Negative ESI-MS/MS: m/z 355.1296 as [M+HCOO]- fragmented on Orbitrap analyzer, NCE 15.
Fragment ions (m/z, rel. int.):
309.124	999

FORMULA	C18H18N2O3
FRAGMENTS	309.124 C18H17N2O3-
SMILES	O1CCC(C(=O)Nc2cccc(C(=O)NC)c2)c2ccccc21
